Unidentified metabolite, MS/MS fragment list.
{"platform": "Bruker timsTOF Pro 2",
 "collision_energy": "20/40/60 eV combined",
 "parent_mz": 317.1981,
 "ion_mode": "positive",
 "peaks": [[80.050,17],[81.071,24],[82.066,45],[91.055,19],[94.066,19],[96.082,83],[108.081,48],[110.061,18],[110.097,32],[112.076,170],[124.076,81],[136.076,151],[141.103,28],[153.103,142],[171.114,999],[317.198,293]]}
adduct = [M+H]+
neutral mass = 316.1899
precursor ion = C17H25N4O2+
fragments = 171.114 C8H15N2O2+; 153.103 C8H13N2O+; 136.076 C8H10NO+; 124.076 C7H10NO+; 112.076 C6H10NO+; 108.081 C7H10N+; 96.082 C6H10N+; 82.066 C5H8N+
formula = C17H24N4O2
rdbe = 8
groups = amide, alcohol, tertiary amine, benzene ring, piperidine, imidazole
smiles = Cn1c(CCN2CCCC(O)(CC(N)=O)C2)nc2ccccc21
name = 2-{3-hydroxy-1-[2-(1-methyl-1H-1,3-benzodiazol-2-yl)ethyl]piperidin-3-yl}acetamide
